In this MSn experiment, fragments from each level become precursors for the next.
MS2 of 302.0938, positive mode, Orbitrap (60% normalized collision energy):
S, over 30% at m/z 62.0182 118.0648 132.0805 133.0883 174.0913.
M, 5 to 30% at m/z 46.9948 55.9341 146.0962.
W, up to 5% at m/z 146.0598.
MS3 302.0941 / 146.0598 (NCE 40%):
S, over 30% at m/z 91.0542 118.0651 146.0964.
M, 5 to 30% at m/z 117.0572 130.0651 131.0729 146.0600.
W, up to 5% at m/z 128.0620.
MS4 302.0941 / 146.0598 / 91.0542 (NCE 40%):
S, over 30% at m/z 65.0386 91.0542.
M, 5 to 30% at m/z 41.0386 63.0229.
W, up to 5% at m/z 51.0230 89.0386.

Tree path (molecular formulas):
C17H17ClNO2+, minus C8H9ClO gives C9H8NO+, minus C2HNO gives C7H7+
Precursor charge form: [M+H]+
Neutral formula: C17H16ClNO2
Resolved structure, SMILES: O=C(COc1ccccc1Cl)N1CCCc2ccccc21
